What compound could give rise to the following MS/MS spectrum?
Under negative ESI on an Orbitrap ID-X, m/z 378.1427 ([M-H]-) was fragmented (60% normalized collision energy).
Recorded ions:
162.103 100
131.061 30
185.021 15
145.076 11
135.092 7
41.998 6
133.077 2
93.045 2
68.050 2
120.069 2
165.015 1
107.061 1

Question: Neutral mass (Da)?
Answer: 379.1508
Question: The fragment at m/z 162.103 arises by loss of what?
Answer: C10H7F3O2
Question: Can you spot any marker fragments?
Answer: 41.998 = cyanate
Question: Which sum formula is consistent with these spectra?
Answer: C19H20F3N3O2
Question: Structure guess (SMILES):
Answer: O=C(Cc1ccc(C(F)(F)F)cc1)N1CCc2[nH]cnc2C12CCOCC2
